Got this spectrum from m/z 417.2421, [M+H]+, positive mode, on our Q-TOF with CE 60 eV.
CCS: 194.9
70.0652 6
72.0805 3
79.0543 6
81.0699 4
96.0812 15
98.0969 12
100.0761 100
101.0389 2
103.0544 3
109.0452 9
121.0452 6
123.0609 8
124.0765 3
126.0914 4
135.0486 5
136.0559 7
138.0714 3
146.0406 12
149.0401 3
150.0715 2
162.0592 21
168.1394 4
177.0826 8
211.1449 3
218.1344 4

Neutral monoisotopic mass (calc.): 416.2336. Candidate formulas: C22H33N4O2P (+1.7 ppm), C13H31ClF2N10O (+2.2 ppm), C21H29FN6O2 (+2.9 ppm), C17H38Cl2N4O3 (+6.6 ppm), C24H36N2S2 (+6.8 ppm); 82 CHNOPSFCl formulas within 10 ppm. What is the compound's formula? C21H29FN6O2. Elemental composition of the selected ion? C21H30FN6O2+. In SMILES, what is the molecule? Cc1nnnn1C(Cc1ccc(F)cc1)C(=O)N1CCC(CN2CCOCC2)CC1.
